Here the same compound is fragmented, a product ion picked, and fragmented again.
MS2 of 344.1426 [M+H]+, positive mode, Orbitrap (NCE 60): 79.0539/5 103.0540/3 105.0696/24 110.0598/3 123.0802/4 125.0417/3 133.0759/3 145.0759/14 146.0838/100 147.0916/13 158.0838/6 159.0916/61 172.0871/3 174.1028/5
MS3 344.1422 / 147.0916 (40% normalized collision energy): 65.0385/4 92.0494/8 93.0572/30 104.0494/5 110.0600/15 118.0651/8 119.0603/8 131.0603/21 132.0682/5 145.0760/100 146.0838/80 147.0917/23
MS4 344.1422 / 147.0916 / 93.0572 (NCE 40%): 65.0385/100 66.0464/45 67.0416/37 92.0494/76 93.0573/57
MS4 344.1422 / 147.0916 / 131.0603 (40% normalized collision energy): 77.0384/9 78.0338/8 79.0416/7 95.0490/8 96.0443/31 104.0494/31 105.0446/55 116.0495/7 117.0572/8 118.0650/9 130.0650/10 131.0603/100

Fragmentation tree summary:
C18H22N3O2S+, minus C9H11NO2S gives C9H11N2+, minus CH4 gives C8H7N2+
- Best-fit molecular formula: C18H21N3O2S
- Any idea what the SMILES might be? Cc1ccc(S(=O)(=O)NCCc2cn3cccc(C)c3n2)c(C)c1
